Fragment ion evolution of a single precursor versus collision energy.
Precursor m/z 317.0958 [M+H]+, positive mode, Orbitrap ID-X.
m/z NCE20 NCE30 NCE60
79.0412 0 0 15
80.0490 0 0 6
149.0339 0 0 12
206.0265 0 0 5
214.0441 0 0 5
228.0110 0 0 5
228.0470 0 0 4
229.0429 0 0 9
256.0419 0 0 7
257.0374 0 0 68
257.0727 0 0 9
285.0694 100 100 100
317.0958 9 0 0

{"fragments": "285.0694 C15H13N2O2S+, 257.0374 C13H9N2O2S+, 79.0412 C5H5N+", "formula": "C16H16N2O3S", "smiles": "O=C(Nc1sc2c(c1C(=O)OC)CCCC2)c1ccncc1"}
